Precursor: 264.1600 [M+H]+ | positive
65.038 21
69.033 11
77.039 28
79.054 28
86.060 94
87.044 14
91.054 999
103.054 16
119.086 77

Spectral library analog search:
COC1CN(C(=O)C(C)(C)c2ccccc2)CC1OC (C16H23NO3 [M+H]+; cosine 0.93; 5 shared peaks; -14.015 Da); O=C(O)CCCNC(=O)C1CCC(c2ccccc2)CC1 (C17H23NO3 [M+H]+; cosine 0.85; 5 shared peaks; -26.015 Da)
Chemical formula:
C15H21NO3
Note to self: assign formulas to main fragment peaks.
119.086 C9H11+; 86.060 C4H8NO+
Unsaturation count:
6
Structure, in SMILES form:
CC(C)(CC(=O)NCCCC(=O)O)c1ccccc1
Which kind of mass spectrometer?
Bruker timsTOF Pro 2
Energy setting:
60 eV
Collision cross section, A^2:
160.1
